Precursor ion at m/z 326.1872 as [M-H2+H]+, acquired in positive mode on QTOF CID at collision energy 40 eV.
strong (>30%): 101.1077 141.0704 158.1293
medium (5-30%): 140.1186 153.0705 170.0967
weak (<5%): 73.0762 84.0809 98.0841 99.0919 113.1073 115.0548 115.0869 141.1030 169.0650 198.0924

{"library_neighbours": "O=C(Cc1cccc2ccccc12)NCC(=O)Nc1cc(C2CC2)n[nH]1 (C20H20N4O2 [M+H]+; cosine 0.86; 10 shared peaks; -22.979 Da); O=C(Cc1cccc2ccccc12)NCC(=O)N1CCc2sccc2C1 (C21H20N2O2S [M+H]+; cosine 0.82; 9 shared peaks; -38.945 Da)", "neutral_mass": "327.1947", "formula": "C19H25N3O2", "precursor_ion": "C19H24N3O2+", "fragments": "170.0967 C12H12N+, 141.0704 C11H9+, 101.1077 C5H13N2+, 99.0919 C5H11N2+, 84.0809 C5H10N+", "groups": "amide, aniline nitrogen, benzene ring, piperidine, furan", "smiles": "Cc1c(NC2CCN(C(=O)c3ccoc3)CC2)cccc1N(C)C"}
